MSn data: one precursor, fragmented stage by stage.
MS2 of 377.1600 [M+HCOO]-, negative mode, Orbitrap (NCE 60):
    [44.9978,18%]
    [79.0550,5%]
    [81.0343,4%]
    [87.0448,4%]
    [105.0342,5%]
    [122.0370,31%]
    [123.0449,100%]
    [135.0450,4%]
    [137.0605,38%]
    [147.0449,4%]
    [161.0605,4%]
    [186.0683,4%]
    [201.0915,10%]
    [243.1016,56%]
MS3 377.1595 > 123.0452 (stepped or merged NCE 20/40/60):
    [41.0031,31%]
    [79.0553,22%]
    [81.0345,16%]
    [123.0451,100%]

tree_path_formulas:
C20H25O7- -(C13H18O5)-> C7H7O2-
Question: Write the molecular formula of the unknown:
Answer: C19H24O5
Question: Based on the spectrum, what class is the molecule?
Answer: Benzenoids > Benzene and substituted derivatives > Diphenylethers
Question: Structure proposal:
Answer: Cc1cc(O)cc(Oc2cc(C)c(CC(O)C(C)(C)O)c(O)c2)c1
